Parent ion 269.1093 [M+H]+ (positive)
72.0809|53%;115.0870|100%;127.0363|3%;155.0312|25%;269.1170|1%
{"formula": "C13H14F2N2O2", "fragments": "155.0312 C8H5F2O+, 115.0870 C5H11N2O+, 72.0809 C4H10N+", "smiles": "C=C(C)CNC(=O)NC1COc2cc(F)cc(F)c21", "instrument": "Bruker timsTOF Pro 2", "collision_energy": "20 eV", "ccs": "155.4"}
